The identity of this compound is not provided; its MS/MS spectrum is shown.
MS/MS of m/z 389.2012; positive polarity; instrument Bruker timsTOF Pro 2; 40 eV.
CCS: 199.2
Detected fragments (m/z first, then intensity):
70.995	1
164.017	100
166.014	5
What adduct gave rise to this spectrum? [M+H]+. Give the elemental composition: C20H28N4O2S. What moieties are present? tertiary amine; urea; piperidine; furan; thiazole. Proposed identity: 3-cyclohexyl-1-(1-{[2-(furan-2-yl)-1,3-thiazol-5-yl]methyl}piperidin-4-yl)urea. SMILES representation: O=C(NC1CCCCC1)NC1CCN(Cc2cnc(-c3ccco3)s2)CC1.
